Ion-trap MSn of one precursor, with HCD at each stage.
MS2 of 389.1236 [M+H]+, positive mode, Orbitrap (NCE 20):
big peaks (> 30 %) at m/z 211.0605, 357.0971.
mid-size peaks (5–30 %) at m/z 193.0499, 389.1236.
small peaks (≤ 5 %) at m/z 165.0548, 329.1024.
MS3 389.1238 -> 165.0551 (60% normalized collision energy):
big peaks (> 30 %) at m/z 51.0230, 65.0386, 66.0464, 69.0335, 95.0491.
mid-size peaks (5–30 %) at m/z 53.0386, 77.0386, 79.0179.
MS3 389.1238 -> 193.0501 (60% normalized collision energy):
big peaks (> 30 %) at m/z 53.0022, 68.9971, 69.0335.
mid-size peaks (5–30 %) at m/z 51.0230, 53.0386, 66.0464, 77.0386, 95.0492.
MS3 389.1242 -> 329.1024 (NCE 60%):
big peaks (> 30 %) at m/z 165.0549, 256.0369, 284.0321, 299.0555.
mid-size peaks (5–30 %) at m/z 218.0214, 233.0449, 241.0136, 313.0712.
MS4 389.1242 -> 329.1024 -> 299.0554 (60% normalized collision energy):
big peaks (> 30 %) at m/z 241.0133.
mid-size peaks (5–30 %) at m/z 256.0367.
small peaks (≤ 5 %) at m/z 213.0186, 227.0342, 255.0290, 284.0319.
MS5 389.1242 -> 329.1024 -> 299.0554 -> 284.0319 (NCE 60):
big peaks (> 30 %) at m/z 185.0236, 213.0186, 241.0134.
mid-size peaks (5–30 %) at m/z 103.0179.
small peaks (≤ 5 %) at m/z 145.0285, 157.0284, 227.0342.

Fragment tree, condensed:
C20H21O8+ -(C11H12O5)-> C9H9O3+
C20H21O8+ -(C10H12O4)-> C10H9O4+
C20H21O8+ -(C2H4O2)-> C18H17O6+ -(C2H6)-> C16H11O6+ -(CH3)-> C15H8O6+
Question: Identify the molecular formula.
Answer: C20H20O8
Question: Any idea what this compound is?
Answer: 3-O-methylfunicone
Question: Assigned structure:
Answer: CC=Cc1occ(C(=O)c2c(OC)cc(OC)cc2C(=O)OC)c(=O)c1OC
Question: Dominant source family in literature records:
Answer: Trichocomaceae
